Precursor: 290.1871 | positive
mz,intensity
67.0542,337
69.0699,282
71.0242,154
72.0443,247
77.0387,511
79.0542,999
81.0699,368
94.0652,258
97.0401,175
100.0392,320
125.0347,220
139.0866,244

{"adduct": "[M+H]+", "formula": "C16H23N3O2", "groups": "amide", "smiles": "O=C(CCc1nnc(C2CCCC2)o1)N1CCC12CCC2", "instrument": "Bruker timsTOF Pro 2", "collision_energy": "60 eV", "ccs": "176.7"}
